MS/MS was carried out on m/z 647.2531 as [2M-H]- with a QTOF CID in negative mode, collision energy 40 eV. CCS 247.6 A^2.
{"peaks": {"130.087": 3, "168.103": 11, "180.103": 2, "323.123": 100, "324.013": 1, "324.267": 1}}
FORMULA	C13H19F3N2O4
RDBE	4
SMILES	CC(C)CC(NC(=O)C1CC(=O)N(CC(F)(F)F)C1)C(=O)O
